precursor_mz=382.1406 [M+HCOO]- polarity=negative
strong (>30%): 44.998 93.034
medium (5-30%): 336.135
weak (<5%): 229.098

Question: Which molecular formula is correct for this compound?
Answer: C19H19N3O3
Question: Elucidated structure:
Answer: Cc1noc(C)c1CC(=O)NCc1cccnc1Oc1ccccc1
Question: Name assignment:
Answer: 2-(3,5-DIMETHYL-1,2-OXAZOL-4-YL)-N-[(2-PHENOXYPYRIDIN-3-YL)METHYL]ACETAMIDE
Question: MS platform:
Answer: Orbitrap ID-X
Question: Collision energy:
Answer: NCE 20
